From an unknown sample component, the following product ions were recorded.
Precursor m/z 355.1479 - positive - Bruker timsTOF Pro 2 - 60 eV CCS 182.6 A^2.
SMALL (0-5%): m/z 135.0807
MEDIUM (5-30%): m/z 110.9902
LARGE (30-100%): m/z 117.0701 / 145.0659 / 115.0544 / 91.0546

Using [M+H]+, the arithmetic 355.1479 - 1.0073 gives 354.1406 Da for M.
Accurate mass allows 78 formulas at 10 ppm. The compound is C20H22N2O2S (+1.2 ppm, 11 rings plus double bonds).
Key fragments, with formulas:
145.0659 C10H9O+, loss of C10H14N2OS
117.0701 C9H9+, loss of C11H14N2O2S
115.0544 C9H7+, loss of C11H16N2O2S
110.9902 C5H3OS+, loss of C15H20N2O
91.0546 C7H7+, loss of C13H16N2O2S; benzyl/tropylium
Here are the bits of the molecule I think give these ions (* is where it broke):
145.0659 *C(=O)c1ccc2c(c1)CCC2
117.0701 *c1ccc2c(c1)CCC2
115.0544 *c1ccc2c(c1)CCC2
110.9902 *C(=O)c1cccs1
Structure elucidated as O=C(c1ccc2c(c1)CCC2)N1CCCN(C(=O)c2cccs2)CC1; its formula is C20H22N2O2S.
